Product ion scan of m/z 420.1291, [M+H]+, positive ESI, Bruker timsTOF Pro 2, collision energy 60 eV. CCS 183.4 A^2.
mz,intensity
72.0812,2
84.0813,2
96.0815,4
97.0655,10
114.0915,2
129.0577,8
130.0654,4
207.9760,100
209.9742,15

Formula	C20H26BrN3O2
Diagnostic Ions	130.0654 = indolylmethyl (quinolinium)
Smiles	O1CCC(CNC(=O)Cc2c[nH]c3cccc(Br)c23)(N2CCCC2)CC1
Name	2-(4-bromo-1H-indol-3-yl)-N-{[4-(pyrrolidin-1-yl)oxan-4-yl]methyl}acetamide
